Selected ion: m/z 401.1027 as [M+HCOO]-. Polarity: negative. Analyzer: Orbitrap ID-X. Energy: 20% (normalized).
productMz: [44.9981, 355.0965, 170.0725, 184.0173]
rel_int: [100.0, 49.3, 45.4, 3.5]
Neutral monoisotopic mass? 356.1040
Deduce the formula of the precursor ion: C19H18ClN4O4-
Fragment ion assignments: 355.0965 C18H16ClN4O2-; 184.0173 C8H7ClNO2-; 170.0725 C10H8N3-
Looking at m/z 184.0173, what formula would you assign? C8H7ClNO2-
Which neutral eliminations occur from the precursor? CH2O2 (formic acid from the adduct) to 355.0965
Anyone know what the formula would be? C18H17ClN4O2
What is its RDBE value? 12
Substructures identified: amide; methoxy; benzene ring; aryl chloride
Top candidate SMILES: c1cccc(-n2ncc(CCNC(=O)c3cc(Cl)cc(OC)c3)n2)c1
